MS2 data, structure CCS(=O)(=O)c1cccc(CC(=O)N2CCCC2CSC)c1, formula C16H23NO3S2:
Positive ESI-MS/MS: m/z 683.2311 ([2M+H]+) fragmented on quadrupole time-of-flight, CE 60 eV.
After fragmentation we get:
over 30%: 84.081 [C5H10N+]	294.116 [C15H20NO3S+]
5 to 30%: 132.084 [C6H14NS+]	183.048 [C9H11O2S+]	226.096	240.069 [C11H14NO3S+]
up to 5%: 342.119 [C16H24NO3S2+]
Ion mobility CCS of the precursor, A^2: 239.4
